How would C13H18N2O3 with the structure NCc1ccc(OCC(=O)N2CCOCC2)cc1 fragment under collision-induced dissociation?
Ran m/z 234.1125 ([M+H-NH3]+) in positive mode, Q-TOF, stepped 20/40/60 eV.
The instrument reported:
tall (over 30%): 100.076 [C5H10NO+], 128.071 [C6H10NO2+]
medium (5 to 30%): 70.065 [C4H8N+], 86.060 [C4H8NO+]
short (up to 5%): 72.082 [C4H10N+]
